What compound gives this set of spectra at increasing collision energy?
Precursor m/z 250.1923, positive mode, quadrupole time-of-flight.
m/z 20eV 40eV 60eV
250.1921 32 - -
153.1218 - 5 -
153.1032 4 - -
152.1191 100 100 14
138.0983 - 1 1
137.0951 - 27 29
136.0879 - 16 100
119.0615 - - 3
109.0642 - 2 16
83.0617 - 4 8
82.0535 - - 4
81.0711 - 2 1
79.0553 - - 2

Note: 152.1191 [C8H14N3+] is the top peak at low CE, replaced by 136.0879 [C7H10N3+] once the energy is high.
Q: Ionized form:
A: [M+H]+
Q: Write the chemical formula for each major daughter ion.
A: 152.1191 C8H14N3+, 136.0879 C7H10N3+
Q: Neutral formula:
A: C14H23N3O
Q: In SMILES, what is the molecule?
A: C(CC(=O)Nc1cc(C)nc(C(C)C)n1)C(C)C
